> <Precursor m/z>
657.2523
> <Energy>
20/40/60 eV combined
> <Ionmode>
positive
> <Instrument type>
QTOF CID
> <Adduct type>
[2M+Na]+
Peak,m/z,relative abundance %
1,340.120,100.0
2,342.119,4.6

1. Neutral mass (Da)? 317.1310
2. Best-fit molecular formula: C15H19N5OS
3. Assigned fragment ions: 340.120 C15H19N5NaOS+
